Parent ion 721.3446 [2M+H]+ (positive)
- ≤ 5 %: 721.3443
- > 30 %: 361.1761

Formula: C19H24N2O5
Fragments: 361.1761 C19H25N2O5+
Instrument: Bruker timsTOF Pro 2
Collision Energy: 20 eV
Ccs: 261.0
